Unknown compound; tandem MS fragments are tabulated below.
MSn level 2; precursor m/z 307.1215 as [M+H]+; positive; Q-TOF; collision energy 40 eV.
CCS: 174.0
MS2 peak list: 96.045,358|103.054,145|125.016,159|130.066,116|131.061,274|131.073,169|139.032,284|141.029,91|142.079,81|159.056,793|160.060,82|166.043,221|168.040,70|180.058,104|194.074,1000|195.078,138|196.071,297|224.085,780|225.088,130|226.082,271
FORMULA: C16H19ClN2O2
SMILES: Cc1cnc(CN2CC(c3cccc(Cl)c3)OCC2C)o1
NAME: 2-(3-chlorophenyl)-5-methyl-4-[(5-methyl-1,3-oxazol-2-yl)methyl]morpholine
